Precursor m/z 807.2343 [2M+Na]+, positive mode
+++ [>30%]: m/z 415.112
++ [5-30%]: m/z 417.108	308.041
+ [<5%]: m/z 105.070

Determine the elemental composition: C19H24N2O3S2
Unsaturation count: 9
In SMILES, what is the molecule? Cc1ccccc1CN(C)C(=O)c1sccc1S(=O)(=O)N1CCCCC1
Instrument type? Bruker timsTOF Pro 2
Which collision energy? 60 eV
Collision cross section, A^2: 271.4
